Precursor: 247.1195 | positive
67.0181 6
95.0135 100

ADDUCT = [M+H]+
FORMULA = C12H14N4O2
FRAGMENTS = 95.0135 C5H3O2+; 67.0181 C4H3O+
SMILES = O=C(c1ccoc1)N1CCCCC1c1nc[nH]n1
INSTRUMENT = Bruker timsTOF Pro 2
COLLISION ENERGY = 60 eV
CCS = 150.0
